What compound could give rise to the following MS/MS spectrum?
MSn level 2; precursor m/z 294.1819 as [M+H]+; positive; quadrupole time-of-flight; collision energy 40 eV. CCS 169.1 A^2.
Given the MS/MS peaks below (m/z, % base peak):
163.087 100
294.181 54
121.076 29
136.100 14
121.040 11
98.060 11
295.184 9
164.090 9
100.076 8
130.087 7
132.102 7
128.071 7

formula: C15H23N3O3
smiles: COCC1COCCN1C(=O)c1cnc2n1CCCCC2
